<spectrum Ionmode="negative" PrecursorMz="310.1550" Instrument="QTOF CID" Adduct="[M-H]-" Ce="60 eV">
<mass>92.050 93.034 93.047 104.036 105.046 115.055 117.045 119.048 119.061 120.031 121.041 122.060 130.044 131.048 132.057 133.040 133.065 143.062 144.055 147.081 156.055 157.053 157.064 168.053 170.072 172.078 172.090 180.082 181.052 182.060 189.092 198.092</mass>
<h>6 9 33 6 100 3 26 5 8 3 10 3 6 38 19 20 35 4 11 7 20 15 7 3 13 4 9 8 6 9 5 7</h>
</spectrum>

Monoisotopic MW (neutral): 311.1634. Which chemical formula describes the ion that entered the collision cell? C18H20N3O2-. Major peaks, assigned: 156.055 C9H6N3-; 133.065 C9H9O-; 133.040 C7H5N2O-; 132.057 C7H6N3-; 131.048 C9H7O-; 117.045 C7H5N2-; 105.046 C6H5N2-; 93.047 C5H5N2-. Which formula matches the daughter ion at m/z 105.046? C6H5N2-. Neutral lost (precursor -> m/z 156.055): C9H14O2. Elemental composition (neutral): C18H21N3O2. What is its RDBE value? 10. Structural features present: methoxy; tertiary amine; benzene ring; pyrrolidine; imidazole. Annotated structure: c1cccc2c1C=C(CN1CC(OC)CC1c1ncc[nH]1)CO2. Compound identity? 2-[(2S,4R)-1-[(2H-chromen-3-yl)methyl]-4-methoxypyrrolidin-2-yl]-1H-imidazole.
